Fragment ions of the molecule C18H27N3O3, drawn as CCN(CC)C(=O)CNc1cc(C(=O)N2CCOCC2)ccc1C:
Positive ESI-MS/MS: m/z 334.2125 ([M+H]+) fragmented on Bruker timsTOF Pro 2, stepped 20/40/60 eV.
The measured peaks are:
M/Z	relative abundance	label
247.145	100	C14H19N2O2+
233.129	52	C13H17N2O2+
120.081	19	C8H10N+
148.076	19	C9H10NO+
118.066	16	C8H8N+
146.060	11	C9H8NO+
334.213	8	C18H28N3O3+
91.055	6	C7H7+
219.150	4	C13H19N2O+
74.097	4	C4H12N+
100.076	4	C5H10NO+
117.058	3	C8H7N+
Collision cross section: 180.5
